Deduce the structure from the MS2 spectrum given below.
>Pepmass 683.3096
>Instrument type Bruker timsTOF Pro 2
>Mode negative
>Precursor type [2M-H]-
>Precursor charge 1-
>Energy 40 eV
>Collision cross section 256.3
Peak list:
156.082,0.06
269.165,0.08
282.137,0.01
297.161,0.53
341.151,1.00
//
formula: C19H22N2O4
rdbe: 10
smiles: Cc1ccc2nc(C)c(C(=O)N(CC(=O)O)C3CCOCC3)cc2c1
name: 2-[1-(2,6-dimethylquinolin-3-yl)-N-(oxan-4-yl)formamido]acetic acid
